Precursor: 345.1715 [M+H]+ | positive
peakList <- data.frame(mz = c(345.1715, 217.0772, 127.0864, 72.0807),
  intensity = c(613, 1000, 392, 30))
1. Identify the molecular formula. C18H21FN4O2
2. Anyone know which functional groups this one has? amide, lactam, benzene ring, piperazine, pyrazole, aryl fluoride
3. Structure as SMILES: c1cc(F)ccc1-n1nc(C)c(C(=O)N2CC(=O)N(C)C(C)C2)c1C
4. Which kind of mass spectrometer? Orbitrap ID-X
5. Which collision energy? NCE 20%
